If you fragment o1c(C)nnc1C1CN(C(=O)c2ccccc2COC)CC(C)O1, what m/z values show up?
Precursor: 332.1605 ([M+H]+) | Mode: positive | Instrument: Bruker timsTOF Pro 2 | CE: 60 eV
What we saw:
peaks:
  - {peak_mz: 91.0554, i: 1.00, ion: "C7H7+"}
  - {peak_mz: 119.0501, i: 0.37, ion: "C8H7O+"}
  - {peak_mz: 149.0605, i: 0.16, ion: "C9H9O2+"}
  - {peak_mz: 116.0507, i: 0.13, ion: "C8H6N+"}
  - {peak_mz: 128.0517, i: 0.07, ion: "C9H6N+"}
  - {peak_mz: 146.0606, i: 0.06, ion: "C9H8NO+"}
  - {peak_mz: 132.0455, i: 0.06, ion: "C8H6NO+"}
  - {peak_mz: 89.0399, i: 0.05, ion: "C7H5+"}
  - {peak_mz: 104.0508, i: 0.04, ion: "C7H6N+"}
  - {peak_mz: 103.0554, i: 0.03, ion: "C8H7+"}
  - {peak_mz: 130.0661, i: 0.03, ion: "C9H8N+"}
  - {peak_mz: 158.0611, i: 0.02, ion: "C10H8NO+"}
Ion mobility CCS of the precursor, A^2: 169.1
